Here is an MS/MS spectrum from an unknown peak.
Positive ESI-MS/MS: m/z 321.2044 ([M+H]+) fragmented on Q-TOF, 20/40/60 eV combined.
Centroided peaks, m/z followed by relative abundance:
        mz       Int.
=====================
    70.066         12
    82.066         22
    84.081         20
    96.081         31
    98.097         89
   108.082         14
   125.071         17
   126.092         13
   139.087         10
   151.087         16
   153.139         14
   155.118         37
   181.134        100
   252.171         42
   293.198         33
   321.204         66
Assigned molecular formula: C15H24N6O2. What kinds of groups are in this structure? amide, lactam, tertiary amine. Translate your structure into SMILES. CCN1CCCC(N2CC(NC(=O)Cc3cnnn3C)C2)C1=O. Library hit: N-[1-(1-ethyl-2-oxopiperidin-3-yl)azetidin-3-yl]-2-(1-methyl-1H-1,2,3-triazol-5-yl)acetamide.
